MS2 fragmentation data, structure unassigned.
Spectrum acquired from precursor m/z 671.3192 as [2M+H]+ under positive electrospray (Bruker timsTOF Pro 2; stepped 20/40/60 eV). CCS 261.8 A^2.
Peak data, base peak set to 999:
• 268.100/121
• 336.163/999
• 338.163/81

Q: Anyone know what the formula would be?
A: C18H25NO3S
Q: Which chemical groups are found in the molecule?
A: amide, sulfone, benzene ring, piperidine
Q: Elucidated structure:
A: CC1CCN(C(=O)c2ccc(S(=O)(=O)C3CCCC3)cc2)CC1
